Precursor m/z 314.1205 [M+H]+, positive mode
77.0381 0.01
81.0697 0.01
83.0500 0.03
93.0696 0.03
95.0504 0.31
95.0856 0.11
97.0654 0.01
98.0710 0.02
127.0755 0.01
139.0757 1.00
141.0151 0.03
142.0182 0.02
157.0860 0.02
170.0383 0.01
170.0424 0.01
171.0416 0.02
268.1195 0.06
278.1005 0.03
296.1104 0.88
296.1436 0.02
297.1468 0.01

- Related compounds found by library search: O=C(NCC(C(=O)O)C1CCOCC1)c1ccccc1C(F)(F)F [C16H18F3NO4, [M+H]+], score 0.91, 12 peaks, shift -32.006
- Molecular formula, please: C15H17F2NO4
- Any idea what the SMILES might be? O=C(NCC(C(=O)O)C1CCOCC1)c1cc(F)cc(F)c1
- What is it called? 3-[(3,5-difluorophenyl)formamido]-2-(oxan-4-yl)propanoic acid
- Which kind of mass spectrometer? Bruker timsTOF Pro 2
- CE: 20 eV
- CCS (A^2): 240.1
